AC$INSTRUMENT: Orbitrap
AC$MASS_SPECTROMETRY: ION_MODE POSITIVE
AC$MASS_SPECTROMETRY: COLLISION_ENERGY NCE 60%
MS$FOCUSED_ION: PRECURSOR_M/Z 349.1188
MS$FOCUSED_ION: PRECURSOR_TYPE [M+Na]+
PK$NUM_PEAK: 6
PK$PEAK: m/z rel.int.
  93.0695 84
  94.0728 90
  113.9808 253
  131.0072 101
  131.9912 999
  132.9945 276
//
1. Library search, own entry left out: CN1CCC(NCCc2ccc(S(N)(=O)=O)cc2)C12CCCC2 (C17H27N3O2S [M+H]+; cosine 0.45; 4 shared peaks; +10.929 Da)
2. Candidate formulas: C15H22N2O4S (-1.4 ppm), C12H20F2N2O6 (+2.0 ppm), C13H16F2N6O2 (-2.1 ppm), C16H23O5P (+3.9 ppm); 27 CHNOPSFCl formulas within 5 ppm
3. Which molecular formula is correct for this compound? C15H22N2O4S
4. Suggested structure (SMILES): COc1cccc(S(=O)(=O)NCC(=O)N2CCCCC2C)c1
